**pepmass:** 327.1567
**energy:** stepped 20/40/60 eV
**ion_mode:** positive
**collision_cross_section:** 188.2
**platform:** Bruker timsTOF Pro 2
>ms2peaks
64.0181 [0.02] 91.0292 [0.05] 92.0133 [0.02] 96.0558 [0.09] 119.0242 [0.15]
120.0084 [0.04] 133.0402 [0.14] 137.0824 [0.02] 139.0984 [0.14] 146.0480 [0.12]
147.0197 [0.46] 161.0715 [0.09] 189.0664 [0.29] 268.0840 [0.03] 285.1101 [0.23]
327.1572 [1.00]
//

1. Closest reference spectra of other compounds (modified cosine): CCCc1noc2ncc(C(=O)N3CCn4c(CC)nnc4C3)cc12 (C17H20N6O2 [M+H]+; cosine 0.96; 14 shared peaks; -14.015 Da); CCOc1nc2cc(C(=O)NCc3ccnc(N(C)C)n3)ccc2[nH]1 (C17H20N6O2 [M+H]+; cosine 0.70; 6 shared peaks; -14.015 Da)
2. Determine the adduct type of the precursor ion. [M+H]+
3. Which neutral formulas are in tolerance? C16H18N6O2 (+0.9 ppm), C11H21F3N6S (-1.9 ppm), C11H24FN4O4P (-7.7 ppm), C16H23FN2O2S (+9.2 ppm); 44 CHNOPSFCl formulas within 10 ppm
4. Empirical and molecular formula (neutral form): C16H18N6O2
5. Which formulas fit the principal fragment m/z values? 285.1101 C13H13N6O2+; 189.0664 C10H9N2O2+; 161.0715 C9H9N2O+; 147.0197 C7H3N2O2+; 139.0984 C6H11N4+; 133.0402 C7H5N2O+; 119.0242 C6H3N2O+; 96.0558 C4H6N3+
6. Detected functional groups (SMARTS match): amide; pyridine
7. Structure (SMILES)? CCCc1noc2ncc(C(=O)N3CCn4c(C)nnc4C3)cc12
